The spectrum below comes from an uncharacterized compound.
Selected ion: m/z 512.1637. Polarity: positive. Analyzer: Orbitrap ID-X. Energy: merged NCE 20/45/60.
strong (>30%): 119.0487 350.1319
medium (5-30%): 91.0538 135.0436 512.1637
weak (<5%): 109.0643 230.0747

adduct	[M+H]+
formula	C29H25N3O4S
smiles	Cc1ccccc1C(=O)N1CCc2cc(-c3nc(NC(=O)Cc4ccc5c(c4)OCO5)sc3C)ccc21
